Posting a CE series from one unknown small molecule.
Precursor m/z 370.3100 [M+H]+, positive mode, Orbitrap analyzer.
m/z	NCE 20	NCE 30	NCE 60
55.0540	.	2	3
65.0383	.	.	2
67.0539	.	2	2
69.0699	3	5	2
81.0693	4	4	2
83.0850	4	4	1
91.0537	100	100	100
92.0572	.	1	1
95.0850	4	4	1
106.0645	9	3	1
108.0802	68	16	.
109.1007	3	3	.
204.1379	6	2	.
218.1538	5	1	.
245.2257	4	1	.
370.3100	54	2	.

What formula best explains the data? C25H39NO
What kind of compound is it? Lipids and lipid-like molecules / Fatty Acyls
Biosynthetic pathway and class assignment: Fatty acids > Fatty amides > N-acyl amines
Substance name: N-Benzyl Linoleamide
Putative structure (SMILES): CCCCCC=CCC=CCCCCCCCC(=O)NCc1ccccc1
Known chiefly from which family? Brassicaceae
